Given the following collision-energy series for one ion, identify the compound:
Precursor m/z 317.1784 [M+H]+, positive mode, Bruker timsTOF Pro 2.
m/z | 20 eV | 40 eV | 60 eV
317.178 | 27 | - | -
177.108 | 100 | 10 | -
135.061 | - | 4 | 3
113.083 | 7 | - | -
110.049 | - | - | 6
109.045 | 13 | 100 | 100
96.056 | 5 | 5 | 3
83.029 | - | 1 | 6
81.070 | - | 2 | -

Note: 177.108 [C12H14F+] is the top peak at low CE, replaced by 109.045 [C7H6F+] once the energy is high.
{"fragments": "177.108 C12H14F+; 109.045 C7H6F+", "formula": "C17H21FN4O", "smiles": "C1(C(=O)NC(C)c2nc[nH]n2)(c2ccc(F)cc2)CCCCC1"}
